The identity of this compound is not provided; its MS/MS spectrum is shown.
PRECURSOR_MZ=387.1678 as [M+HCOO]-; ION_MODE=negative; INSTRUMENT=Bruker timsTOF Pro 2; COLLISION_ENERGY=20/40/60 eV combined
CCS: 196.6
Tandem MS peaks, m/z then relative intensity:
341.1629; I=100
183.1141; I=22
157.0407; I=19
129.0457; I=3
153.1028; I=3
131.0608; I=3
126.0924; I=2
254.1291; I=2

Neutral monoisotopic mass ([M+HCOO]-): 387.1678 - 44.9982 = 342.1696 Da
Of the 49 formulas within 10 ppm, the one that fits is C18H22N4O3 (+1.2 ppm, RDBE 10).
Assign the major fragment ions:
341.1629 C18H21N4O3-, loss of formic acid from the adduct (CH2O2)
183.1141 C9H15N2O2-, loss of C10H8N2O3
157.0407 C9H5N2O-, loss of C10H18N2O4
153.1028 C8H13N2O-, loss of C11H10N2O4
129.0457 C8H5N2-, loss of C11H18N2O5
Fragment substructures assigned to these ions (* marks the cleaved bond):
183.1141 *N1CC2COCCC2(C(=O)NC)C1
157.0407 *C(=O)Cc1ccc2cn[nH]c2c1
129.0457 *Cc1ccc2cn[nH]c2c1
Hence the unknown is CNC(=O)C12CCOCC1CN(C(=O)Cc1ccc3cn[nH]c3c1)C2, corresponding to C18H22N4O3.
